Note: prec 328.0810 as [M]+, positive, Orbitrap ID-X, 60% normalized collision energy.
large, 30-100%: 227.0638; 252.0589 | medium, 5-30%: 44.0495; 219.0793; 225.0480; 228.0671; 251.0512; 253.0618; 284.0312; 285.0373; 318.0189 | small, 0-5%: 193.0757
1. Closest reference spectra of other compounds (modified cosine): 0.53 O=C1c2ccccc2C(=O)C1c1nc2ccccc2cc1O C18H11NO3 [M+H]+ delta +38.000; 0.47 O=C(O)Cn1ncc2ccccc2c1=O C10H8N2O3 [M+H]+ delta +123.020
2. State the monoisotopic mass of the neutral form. 328.0816
3. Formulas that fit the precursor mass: C16H16N4S2 (-0.3 ppm), C11H19F2N2O3PS (-2.0 ppm), C13H17N2O6P (-2.7 ppm); 41 CHNOPSFCl formulas within 5 ppm
4. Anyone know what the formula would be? C16H16N4S2
5. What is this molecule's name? 4-anilino-7-methyl-5,6,7,8-tetrahydropyrido[4',3':4,5]thieno[2,3-d]pyrimidine-2(1H)-thione
6. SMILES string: CN1CCc2c(sc3nc(=S)[nH]c(Nc4ccccc4)c23)C1
